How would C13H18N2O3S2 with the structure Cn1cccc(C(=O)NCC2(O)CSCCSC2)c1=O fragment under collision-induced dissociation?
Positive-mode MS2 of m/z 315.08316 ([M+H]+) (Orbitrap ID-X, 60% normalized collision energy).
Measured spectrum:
MZ <- c(61.01042, 80.04919, 84.00259, 85.01038, 96.04411, 99.02606, 102.96682, 104.98255, 111.02612, 116.98258, 136.03926, 145.01395, 154.04984)
rel_int <- c(108, 29, 39, 191, 30, 269, 24, 91, 96, 222, 201, 387, 999)
